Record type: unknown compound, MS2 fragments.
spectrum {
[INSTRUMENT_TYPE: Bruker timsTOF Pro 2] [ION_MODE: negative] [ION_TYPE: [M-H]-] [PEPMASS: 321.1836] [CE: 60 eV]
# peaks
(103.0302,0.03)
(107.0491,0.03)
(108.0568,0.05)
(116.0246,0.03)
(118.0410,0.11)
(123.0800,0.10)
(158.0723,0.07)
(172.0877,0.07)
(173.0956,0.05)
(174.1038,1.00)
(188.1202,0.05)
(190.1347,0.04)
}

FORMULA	C18H22N6
GROUPS	aniline nitrogen; nitrile; pyridine; pyrrolidine
SMILES	CC(C)c1n[nH]c(C2CN(c3ccc(C#N)nc3)CC2C2CC2)n1
